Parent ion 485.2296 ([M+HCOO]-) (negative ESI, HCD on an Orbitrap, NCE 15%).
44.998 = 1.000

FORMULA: C25H32N2O5
FRAGMENTS: 44.998 CHO2-
SMILES: CCOc1ccc(CCNC(=O)C2CCCN2C(=O)OCc2ccccc2)cc1OCC
NAME: BENZYL 2-{[2-(3,4-DIETHOXYPHENYL)ETHYL]CARBAMOYL}PYRROLIDINE-1-CARBOXYLATE
